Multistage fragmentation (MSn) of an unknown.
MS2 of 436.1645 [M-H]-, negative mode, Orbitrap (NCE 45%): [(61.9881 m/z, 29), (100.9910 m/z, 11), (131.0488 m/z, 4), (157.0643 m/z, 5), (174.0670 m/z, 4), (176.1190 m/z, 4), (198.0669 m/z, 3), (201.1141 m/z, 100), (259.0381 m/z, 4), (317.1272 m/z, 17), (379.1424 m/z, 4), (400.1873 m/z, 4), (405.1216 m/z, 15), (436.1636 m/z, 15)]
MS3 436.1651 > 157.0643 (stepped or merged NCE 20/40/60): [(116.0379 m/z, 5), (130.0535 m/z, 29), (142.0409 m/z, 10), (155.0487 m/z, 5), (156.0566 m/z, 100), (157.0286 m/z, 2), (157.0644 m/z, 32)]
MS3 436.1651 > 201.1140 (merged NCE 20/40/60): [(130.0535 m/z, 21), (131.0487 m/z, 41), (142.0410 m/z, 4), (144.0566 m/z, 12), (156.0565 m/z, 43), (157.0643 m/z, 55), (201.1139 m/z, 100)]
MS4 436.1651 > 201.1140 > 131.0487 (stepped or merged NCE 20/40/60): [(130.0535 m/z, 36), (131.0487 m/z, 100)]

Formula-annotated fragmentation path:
C22H23ClN7O- -(C11H10ClN3O)-> C11H13N4-
So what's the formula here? C22H24ClN7O. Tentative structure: CNC(=O)c1ccccc1Nc1nc(Nc2ccc(N3CCNCC3)cc2)ncc1Cl.
